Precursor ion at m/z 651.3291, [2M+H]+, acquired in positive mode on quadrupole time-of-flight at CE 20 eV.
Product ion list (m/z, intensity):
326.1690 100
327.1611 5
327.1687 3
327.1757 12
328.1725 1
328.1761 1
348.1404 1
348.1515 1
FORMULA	C13H22F3N3O3
PRECURSOR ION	C26H45F6N6O6+
